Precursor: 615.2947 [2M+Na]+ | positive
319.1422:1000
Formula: C18H20N2O2
Precursor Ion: C36H40N4NaO4+
Fragments: 319.1422 C18H20N2NaO2+
Instrument: Bruker timsTOF Pro 2
Collision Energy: 20 eV
Ccs: 258.3
